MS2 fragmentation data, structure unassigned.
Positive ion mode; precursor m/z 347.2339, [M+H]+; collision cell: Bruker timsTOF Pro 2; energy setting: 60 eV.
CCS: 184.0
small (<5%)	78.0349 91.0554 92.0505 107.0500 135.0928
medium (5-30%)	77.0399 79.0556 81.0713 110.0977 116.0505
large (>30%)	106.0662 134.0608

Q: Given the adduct [M+H]+, what is the neutral mass? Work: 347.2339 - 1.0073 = 346.2266 Da.
20 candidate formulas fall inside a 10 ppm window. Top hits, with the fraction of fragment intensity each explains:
C20H30N2O3 +2.8 ppm, 80%
C14H31N6O2P +5.8 ppm, 48%
C13H27FN8O2 +7.3 ppm, 48%
C15H28F2N6O -7.6 ppm, 48%
C18H29F3N2O +9.9 ppm, 48%
Record: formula C20H30N2O3; mass accuracy +2.8 ppm; RDBE 7; chosen by fragment support.
Diagnostic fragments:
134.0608 C8H8NO+, loss of C12H23NO2
106.0662 C7H8N+, loss of C13H23NO3
81.0713 C6H9+, loss of C14H22N2O3
79.0556 C6H7+, loss of C14H24N2O3
77.0399 C6H5+, loss of C14H26N2O3; phenyl
Substructures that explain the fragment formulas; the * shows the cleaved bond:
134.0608 *Cc1cccc(C(N)=O)c1
77.0399 *c1cccc(*)c1
It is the C20H30N2O3 compound drawn as N(Cc1cccc(C(N)=O)c1)(CC1(O)CCCC1)CC1(O)CCCC1.
